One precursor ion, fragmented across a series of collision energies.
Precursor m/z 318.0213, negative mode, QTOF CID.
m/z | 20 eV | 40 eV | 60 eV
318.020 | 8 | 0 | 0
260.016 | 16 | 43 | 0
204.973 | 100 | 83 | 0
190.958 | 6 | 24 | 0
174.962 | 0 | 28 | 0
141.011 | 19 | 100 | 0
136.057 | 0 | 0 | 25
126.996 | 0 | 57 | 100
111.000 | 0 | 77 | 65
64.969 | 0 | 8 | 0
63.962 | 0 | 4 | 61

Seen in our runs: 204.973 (C7H6ClO3S-) tops the low-energy scan, 126.996 (C6H4ClO-) tops the high-energy scan.
adduct	[M-H]-
fragments	260.016 C10H11ClNO3S-; 204.973 C7H6ClO3S-; 190.958 C6H4ClO3S-; 174.962 C6H4ClO2S-; 141.011 C7H6ClO-; 126.996 C6H4ClO-; 111.000 C6H4Cl-; 63.962 O2S-
formula	C12H14ClNO5S
smiles	C=CCN(CC(=O)O)S(=O)(=O)c1ccc(Cl)cc1OC
